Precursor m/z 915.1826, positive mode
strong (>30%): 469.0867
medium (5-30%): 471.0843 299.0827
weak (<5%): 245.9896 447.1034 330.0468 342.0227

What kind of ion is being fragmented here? [2M+Na]+
Neutral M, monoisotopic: 446.0970
Molecular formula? C21H22N2O5S2
Product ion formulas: 299.0827 C14H16N2NaO2S+
Which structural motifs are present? ester, methoxy, thioether, furan, thiophene, pyrimidine
Give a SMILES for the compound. COC(=O)c1ccc(CSc2nc3sc4c(c3c(=O)n2CC2CCCO2)CCC4)o1
Which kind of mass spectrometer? Bruker timsTOF Pro 2
Collision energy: 20/40/60 eV combined
Collision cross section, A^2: 278.7
